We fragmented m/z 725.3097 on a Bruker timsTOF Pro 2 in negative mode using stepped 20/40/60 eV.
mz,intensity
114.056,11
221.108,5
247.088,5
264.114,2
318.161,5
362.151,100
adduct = [2M-H]-
formula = C21H21N3O3
fragments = 362.151 C21H20N3O3-; 318.161 C20H20N3O-; 247.088 C16H11N2O-; 221.108 C15H13N2-; 114.056 C5H8NO2-
groups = carboxylic acid, amide, benzene ring, pyrrolidine, imidazole
smiles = O=C(O)C1CCN(C(=O)CCc2nc3ccccc3n2-c2ccccc2)C1
